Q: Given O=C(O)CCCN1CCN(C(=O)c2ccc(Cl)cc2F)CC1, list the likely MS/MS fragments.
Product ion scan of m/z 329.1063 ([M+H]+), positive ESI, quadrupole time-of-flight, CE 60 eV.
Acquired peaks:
156.987:100 128.991:57 108.985:10
